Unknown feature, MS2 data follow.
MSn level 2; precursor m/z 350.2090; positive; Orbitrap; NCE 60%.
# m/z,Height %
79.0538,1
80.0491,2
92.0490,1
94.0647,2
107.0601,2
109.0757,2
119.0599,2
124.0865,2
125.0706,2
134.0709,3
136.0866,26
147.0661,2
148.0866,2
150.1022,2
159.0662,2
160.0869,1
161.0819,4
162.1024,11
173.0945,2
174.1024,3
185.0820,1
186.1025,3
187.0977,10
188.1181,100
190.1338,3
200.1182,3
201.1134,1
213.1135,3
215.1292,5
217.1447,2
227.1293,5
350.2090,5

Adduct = [M+H]+
Formula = C19H23N7
Smiles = CCc1cnc(N2CCC(c3nnc4ccc(C5CC5)nn34)CC2)nc1
